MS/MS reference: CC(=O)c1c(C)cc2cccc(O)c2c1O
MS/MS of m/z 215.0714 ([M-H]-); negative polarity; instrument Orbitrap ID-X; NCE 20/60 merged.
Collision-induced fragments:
- high (over 30%): 172.0522 / 215.0707
- mid (5 to 30%): 144.0573 / 173.0599
